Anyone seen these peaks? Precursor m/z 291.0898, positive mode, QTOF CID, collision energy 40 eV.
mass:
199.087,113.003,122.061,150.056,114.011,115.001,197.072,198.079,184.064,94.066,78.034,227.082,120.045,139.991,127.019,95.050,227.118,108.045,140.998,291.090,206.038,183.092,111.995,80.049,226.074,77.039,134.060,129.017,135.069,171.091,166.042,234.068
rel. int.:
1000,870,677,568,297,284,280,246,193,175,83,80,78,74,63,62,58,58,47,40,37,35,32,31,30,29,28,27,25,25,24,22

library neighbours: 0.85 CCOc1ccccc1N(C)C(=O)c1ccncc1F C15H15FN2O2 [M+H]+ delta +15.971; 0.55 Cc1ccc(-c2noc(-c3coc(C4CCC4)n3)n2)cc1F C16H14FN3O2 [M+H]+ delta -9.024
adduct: [M+H]+
candidate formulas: C15H15ClN2O2 (+1.1 ppm), C12H16ClFN2O3 (-2.8 ppm), C11H13F3N4S (+4.2 ppm), C8H11F5N4O2 (+8.0 ppm), C10H15FN4O3S (-8.2 ppm); 52 CHNOPSFCl formulas within 10 ppm
formula: C15H15ClN2O2
precursor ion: C15H16ClN2O2+
fragments: 199.087 C12H11N2O+, 122.061 C7H8NO+, 113.003 C8HO+
rdbe: 9
smiles: CCOc1ccccc1N(C)C(=O)c1ccncc1Cl
name: 3-chloro-N-(2-ethoxyphenyl)-N-methylpyridine-4-carboxamide
